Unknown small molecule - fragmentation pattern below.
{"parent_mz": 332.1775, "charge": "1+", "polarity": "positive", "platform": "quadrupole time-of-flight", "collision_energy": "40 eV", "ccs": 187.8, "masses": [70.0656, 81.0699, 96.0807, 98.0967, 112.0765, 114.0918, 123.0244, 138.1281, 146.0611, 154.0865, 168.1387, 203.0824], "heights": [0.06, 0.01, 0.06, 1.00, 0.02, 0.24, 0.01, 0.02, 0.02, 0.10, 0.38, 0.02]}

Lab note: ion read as [M+H]+, so M = 332.1775 - 1.0073 = 331.1702 Da.
Accurate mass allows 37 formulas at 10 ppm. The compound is C18H22FN3O2 (+1.9 ppm, 9 rings plus double bonds).
What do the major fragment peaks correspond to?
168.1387 C10H18NO+, loss of C8H5FN2O
114.0918 C6H12NO+, loss of C12H11FN2O
98.0967 C6H12N+, loss of C12H11FN2O2
96.0807 C6H10N+, loss of C12H13FN2O2
70.0656 C4H8N+, loss of C14H15FN2O2
Fragment-to-structure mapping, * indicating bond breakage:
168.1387 *CN1CCC(OCC2CC2)CC1
98.0967 *CN1CCC(*)CC1
96.0807 *CN1CCC(*)CC1
Record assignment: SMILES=Fc1ccc(-c2nnc(CN3CCC(OCC4CC4)CC3)o2)cc1; formula=C18H22FN3O2
